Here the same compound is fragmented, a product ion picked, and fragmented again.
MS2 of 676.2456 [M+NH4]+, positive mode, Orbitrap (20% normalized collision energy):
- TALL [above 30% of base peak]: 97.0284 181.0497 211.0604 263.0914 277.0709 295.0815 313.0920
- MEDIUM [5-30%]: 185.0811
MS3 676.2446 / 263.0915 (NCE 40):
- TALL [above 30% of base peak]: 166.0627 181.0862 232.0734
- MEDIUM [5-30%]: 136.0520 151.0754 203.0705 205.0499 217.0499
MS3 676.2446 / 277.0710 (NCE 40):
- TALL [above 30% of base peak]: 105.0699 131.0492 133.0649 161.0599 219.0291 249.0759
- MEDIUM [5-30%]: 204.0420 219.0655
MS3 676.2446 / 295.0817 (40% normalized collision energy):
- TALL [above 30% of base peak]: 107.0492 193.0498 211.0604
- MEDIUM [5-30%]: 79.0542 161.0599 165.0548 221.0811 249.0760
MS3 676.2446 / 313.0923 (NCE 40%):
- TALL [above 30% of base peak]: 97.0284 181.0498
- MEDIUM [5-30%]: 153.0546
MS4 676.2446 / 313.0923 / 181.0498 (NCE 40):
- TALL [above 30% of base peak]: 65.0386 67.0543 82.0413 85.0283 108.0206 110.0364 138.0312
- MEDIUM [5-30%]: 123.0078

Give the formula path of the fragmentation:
C29H42NO17+, minus C15H27NO12 gives C14H15O5+
C29H42NO17+, minus C15H29NO11 gives C14H13O6+
C29H42NO17+, minus C15H27NO10 gives C14H15O7+
C29H42NO17+, minus C15H25NO9 gives C14H17O8+, minus C5H8O4 gives C9H9O4+
{"formula": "C29H38O17", "smiles": "c1(OC)cc(C(=O)OCC2(O)COC(OCC3OC(Oc4c(OC)cc(CO)cc4OC)C(O)C(O)C3O)C2O)cc(OC)c1O"}
